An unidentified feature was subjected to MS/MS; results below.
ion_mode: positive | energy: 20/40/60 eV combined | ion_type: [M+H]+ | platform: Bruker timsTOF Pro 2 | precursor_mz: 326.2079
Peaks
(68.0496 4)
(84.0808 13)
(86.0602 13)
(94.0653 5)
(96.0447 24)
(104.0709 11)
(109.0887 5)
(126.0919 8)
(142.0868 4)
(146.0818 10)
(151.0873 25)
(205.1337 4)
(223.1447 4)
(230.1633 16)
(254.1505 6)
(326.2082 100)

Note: [M+H]+ assumed; M = 326.2079 - 1.0073 = 325.2006 Da.
We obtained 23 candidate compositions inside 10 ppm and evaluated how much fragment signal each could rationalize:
C16H27N3O4 +1.4 ppm, 100%
C10H28N7O3P +4.6 ppm, 54%
C9H24FN9O3 +6.2 ppm, 54%
C14H24FN7O -6.2 ppm, 69%
C12H23N9O2 +9.7 ppm, 83%
Best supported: C16H27N3O4, mass error +1.4 ppm, RDBE 5.
Fragment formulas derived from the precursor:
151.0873 C8H11N2O+, loss of C8H17NO3
146.0818 C6H12NO3+, loss of C10H16N2O
126.0919 C7H12NO+, loss of C9H16N2O3
104.0709 C4H10NO2+, loss of C12H18N2O2
96.0447 C5H6NO+, loss of C11H22N2O3
86.0602 C4H8NO+, loss of C12H20N2O3
84.0808 C5H10N+, loss of C11H18N2O4
Putative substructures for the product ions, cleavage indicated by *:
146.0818 *OC(*)COCC(=O)N(C)C
104.0709 *OCC(=O)N(C)C
96.0447 *Cc1cc(C)no1
86.0602 *CC(=O)N(C)C
Our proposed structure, Cc1cc(CN2CC(COCC(=O)N(C)C)OC(C)(C)C2)on1, matches the formula C16H27N3O4.
